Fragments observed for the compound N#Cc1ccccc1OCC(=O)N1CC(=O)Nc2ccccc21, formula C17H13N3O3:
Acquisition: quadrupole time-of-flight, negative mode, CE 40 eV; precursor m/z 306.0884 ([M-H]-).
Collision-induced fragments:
90.0351 <3> [C6H4N-] 117.0460 <6> [C7H5N2-] 118.0302 <100> [C7H4NO-] 145.0413 <14> [C8H5N2O-] 147.0560 <3> [C8H7N2O-]
CCS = 170.2
